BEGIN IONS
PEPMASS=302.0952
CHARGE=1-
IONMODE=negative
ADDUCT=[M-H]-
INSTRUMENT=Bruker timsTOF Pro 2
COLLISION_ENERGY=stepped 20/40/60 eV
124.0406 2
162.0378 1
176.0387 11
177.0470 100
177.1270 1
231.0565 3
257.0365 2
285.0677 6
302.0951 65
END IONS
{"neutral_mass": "303.1019", "precursor_ion": "C15H13FN3O3-", "fragments": "285.0677 C15H10FN2O3-, 177.0470 C9H6FN2O-, 176.0387 C9H5FN2O-", "neutral_losses": "H3N (ammonia) to 285.0677", "formula": "C15H14FN3O3", "rdbe": "10", "groups": "amide; benzene ring; aryl fluoride", "smiles": "NC(=O)C1CCC1C(=O)Nc1cc(-c2cccc(F)c2)on1", "name": "N1-[5-(3-fluorophenyl)-1,2-oxazol-3-yl]cyclobutane-1,2-dicarboxamide"}
